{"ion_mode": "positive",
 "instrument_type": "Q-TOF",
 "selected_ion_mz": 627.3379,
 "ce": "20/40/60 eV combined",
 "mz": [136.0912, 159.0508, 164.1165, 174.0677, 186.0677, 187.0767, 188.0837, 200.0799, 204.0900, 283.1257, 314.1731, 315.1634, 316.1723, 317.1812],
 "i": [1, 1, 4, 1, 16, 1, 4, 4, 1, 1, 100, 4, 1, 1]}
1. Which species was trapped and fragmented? [2M+H]+
2. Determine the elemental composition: C15H19N7O
3. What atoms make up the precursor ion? C30H39N14O2+
4. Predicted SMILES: Cc1noc2ncnc(N3CCC(Cc4nncn4C)CC3)c12
